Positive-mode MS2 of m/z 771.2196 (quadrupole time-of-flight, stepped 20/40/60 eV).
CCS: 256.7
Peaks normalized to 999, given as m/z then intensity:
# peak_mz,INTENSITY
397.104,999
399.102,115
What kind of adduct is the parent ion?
[2M+Na]+
Give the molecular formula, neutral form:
C18H19ClN4O3
